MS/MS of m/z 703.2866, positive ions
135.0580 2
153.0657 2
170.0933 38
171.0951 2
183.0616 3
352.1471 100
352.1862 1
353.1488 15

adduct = [2M+H]+
formula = C17H19F2N3O3
groups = amide; benzene ring; pyrazole; aryl fluoride
smiles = O=C(CCCc1cc(F)ccc1F)NC1COCC1Oc1cn[nH]c1
instrument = Bruker timsTOF Pro 2
collision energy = 40 eV
ccs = 247.9
